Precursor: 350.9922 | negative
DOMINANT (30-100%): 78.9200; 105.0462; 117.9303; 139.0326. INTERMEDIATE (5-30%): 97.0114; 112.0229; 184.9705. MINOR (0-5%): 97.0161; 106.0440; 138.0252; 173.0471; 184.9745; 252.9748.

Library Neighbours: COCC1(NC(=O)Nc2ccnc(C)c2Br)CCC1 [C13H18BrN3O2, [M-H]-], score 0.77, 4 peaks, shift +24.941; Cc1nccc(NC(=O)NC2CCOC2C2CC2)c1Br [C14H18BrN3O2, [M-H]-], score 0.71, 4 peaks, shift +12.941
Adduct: [M-H]-
Formula: C13H13BrN4OS
Smiles: O=C(Nc1nc2c(s1)CCC2)c1[nH]nc(C2CC2)c1Br
Name: 4-bromo-N-{4H,5H,6H-cyclopenta[d][1,3]thiazol-2-yl}-3-cyclopropyl-1H-pyrazole-5-carboxamide
Instrument: Bruker timsTOF Pro 2
Collision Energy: 60 eV
Ccs: 176.7
